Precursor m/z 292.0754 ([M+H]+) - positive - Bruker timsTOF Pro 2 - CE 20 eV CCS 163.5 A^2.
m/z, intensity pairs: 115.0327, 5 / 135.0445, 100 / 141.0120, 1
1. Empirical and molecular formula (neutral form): C13H13N3O3S
2. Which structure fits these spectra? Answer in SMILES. Cc1cnc(NC(=O)NCc2ccc3c(c2)OCO3)s1
